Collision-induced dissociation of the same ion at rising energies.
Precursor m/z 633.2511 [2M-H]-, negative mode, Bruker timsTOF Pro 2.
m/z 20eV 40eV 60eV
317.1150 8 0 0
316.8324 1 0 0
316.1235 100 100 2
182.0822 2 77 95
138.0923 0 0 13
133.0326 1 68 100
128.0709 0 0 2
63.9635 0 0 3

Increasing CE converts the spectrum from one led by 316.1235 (C14H22NO5S-) to one led by 133.0326 (C5H9O2S-).
{"formula": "C14H23NO5S", "smiles": "C1CCC(S(=O)(=O)CCC(=O)N2CCC(C)(C(=O)O)C2)C1", "name": "1-[3-(cyclopentanesulfonyl)propanoyl]-3-methylpyrrolidine-3-carboxylic acid"}
